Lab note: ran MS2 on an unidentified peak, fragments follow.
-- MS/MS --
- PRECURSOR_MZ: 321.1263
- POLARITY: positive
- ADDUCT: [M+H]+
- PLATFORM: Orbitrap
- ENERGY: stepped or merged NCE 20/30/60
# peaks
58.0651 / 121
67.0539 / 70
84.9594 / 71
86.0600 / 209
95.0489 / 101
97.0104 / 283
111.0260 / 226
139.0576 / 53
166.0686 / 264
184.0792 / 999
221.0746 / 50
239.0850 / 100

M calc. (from [M+H]+): 321.1263 - 1.0073 = 320.1190 Da
31 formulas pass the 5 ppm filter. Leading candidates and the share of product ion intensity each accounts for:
C16H20N2O3S -1.4 ppm, 97%
C10H21N6O2PS +1.8 ppm, 97%
C9H17FN8O2S +3.4 ppm, 97%
Tie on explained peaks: C16H20N2O3S vs C10H21N6O2PS. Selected C16H20N2O3S at -1.4 ppm, RDBE 8.
Taking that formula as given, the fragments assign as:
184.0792 C9H14NOS+, loss of C7H7NO2
166.0686 C9H12NS+, loss of C7H9NO3
111.0260 C6H7S+, loss of C10H14N2O3
97.0104 C5H5S+, loss of C11H16N2O3
95.0489 C6H7O+, loss of C10H14N2O2S
86.0600 C4H8NO+, loss of C12H13NO2S
58.0651 C3H8N+, loss of C13H13NO3S
Substructure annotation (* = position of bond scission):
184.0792 *N1CC(C)OC(c2ccsc2)C1
111.0260 *CC(*)c1ccsc1
97.0104 *C(*)c1ccsc1
95.0489 *CCc1ccco1
The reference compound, C1(c2ccsc2)CN(C(=O)NCCc2ccco2)CC(C)O1, has the formula C16H20N2O3S.
